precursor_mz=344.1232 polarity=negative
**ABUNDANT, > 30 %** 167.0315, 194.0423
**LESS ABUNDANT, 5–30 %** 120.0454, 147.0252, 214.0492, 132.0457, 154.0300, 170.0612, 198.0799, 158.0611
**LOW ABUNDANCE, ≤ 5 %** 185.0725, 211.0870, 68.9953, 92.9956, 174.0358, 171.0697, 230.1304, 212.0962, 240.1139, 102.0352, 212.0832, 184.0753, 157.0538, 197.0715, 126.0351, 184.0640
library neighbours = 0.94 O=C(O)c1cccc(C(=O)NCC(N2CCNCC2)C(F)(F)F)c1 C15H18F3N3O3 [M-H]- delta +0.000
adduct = [M-H]-
formula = C15H18F3N3O3
fragments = 214.0492 C10H7F3NO-, 194.0423 C10H6F2NO-, 120.0454 C7H6NO-
smiles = O=C(O)c1ccc(C(=O)NCC(N2CCNCC2)C(F)(F)F)cc1
instrument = Bruker timsTOF Pro 2
collision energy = 40 eV
ccs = 186.6
